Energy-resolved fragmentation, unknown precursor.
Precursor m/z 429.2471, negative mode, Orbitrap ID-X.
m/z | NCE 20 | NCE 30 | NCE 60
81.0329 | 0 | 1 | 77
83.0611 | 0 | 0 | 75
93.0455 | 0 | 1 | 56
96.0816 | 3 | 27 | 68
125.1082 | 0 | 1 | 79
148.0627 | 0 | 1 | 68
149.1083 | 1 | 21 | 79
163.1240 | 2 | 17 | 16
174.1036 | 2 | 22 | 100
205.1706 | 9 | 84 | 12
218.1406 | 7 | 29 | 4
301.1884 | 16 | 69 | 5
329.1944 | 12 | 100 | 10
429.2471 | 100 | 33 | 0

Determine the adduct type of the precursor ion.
[M-H]-
For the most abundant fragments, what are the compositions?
329.1944 C14H21N10-, 93.0455 C5H5N2-, 81.0329 C3H3N3-
Molecular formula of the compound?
C19H30N10O2
Structure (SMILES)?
CC(C)(C)n1cc(CN(Cc2cn(CC(=O)O)nn2)Cc2cn(C(C)(C)C)nn2)nn1
What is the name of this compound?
BTTAA
